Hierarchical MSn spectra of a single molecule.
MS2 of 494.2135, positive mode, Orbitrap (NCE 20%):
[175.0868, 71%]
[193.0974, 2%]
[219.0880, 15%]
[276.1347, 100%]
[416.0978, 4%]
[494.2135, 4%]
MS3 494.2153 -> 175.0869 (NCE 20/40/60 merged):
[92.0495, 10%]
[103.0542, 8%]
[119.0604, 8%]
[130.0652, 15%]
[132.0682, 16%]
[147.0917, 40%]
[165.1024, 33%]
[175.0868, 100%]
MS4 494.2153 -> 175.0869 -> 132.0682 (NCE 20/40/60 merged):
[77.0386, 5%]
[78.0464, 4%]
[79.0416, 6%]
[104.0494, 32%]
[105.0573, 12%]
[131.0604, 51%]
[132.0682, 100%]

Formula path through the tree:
C24H28N7O5+ -(C14H17N5O4)-> C10H11N2O+ -(C2H3O)-> C8H8N2+
Q: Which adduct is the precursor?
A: [M+H]+
Q: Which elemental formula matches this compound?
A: C24H27N7O5
Q: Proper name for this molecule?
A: FGFR4-IN-1
Q: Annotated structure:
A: COCCNc1cc(NC(=O)N2CCCc3cc(CN4CCOCC4=O)c(C=O)nc32)ncc1C#N
